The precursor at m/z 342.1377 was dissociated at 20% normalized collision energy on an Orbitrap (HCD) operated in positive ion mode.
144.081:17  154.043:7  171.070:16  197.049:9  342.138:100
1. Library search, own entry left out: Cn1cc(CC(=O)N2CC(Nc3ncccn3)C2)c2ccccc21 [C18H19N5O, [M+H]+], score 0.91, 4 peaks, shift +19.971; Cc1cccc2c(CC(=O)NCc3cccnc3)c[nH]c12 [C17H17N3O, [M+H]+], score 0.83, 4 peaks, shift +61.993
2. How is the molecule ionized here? [M+H]+
3. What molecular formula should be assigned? C17H19N5OS
4. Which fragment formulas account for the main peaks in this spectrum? 197.049 C7H9N4OS+, 171.070 C6H11N4S+, 154.043 C6H8N3S+, 144.081 C10H10N+
5. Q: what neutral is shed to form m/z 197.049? C10H11N
6. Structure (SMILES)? Cc1nnc(N2CC(NC(=O)Cc3cn(C)c4ccccc34)C2)s1
